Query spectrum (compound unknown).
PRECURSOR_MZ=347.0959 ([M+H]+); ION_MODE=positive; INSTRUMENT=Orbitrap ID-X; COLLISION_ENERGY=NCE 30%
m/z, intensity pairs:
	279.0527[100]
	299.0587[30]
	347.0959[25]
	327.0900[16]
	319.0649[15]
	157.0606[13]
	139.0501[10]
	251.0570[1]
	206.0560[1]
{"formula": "C13H13F3N4O4", "smiles": "CCOC(=O)c1cnn(-c2nc(OC)cc(OC)n2)c1C(F)(F)F"}
